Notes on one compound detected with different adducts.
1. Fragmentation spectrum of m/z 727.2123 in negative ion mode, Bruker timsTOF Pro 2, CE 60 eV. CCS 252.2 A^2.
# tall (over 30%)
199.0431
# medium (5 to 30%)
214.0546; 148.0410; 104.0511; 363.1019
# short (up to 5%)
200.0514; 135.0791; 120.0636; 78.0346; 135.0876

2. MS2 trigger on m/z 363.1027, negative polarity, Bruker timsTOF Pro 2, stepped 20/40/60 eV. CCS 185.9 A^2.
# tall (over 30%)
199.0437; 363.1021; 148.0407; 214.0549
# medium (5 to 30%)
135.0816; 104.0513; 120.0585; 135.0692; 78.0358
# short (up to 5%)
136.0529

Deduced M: 364.1098 from 727.2123 as [2M-H]-; 364.1100 from 363.1027 as [M-H]-.
Question: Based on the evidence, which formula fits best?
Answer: C17H20N2O5S
Question: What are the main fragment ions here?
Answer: from the [M-H]- precursor, 214.0549 C9H12NO3S-; 199.0437 C9H11O3S-; 148.0407 C8H6NO2-; 135.0816 C9H11O-; 104.0513 C7H6N-
Question: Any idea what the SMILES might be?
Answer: COc1cc(C)c(S(=O)(=O)NC(Cc2ccncc2)C(=O)O)cc1C
